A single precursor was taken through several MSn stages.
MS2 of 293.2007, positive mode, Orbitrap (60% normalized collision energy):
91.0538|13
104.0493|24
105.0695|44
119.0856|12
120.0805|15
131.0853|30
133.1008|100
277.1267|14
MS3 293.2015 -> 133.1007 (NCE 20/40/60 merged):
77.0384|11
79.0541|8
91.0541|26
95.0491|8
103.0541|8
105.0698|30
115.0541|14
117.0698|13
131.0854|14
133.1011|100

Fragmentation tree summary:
C20H25N2+ -(C10H12N2)-> C10H13+
1. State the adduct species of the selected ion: [M+H-H2O]+
2. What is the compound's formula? C20H26N2O
3. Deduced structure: c1ccc(N2CCN(CC(O)c3ccc(C)cc3C)CC2)cc1
4. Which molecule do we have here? 1-(2,4-DIMETHYLPHENYL)-2-(4-PHENYLPIPERAZIN-1-YL)ETHAN-1-OL
